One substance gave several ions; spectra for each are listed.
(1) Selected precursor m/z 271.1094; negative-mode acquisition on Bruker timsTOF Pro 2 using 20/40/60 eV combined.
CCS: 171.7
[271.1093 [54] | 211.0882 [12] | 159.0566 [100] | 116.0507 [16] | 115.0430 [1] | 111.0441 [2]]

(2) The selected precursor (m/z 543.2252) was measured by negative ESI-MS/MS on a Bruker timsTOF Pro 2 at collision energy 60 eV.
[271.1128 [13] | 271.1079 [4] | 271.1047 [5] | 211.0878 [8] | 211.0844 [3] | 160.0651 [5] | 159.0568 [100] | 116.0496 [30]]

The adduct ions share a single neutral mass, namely 272.1167 from 271.1094 as [M-H]-; 272.1162 from 543.2252 as [2M-H]-.
formula	C15H16N2O3
fragments	from the [2M-H]- precursor, 271.1079 C15H15N2O3-; 211.0878 C13H11N2O-; 160.0651 C9H8N2O-; 159.0568 C9H7N2O-; 116.0496 C8H6N-
name	3-{[4-(cyanomethyl)phenyl]formamido}-3-cyclopropylpropanoic acid
smiles	C(=O)(O)CC(NC(=O)c1ccc(CC#N)cc1)C1CC1
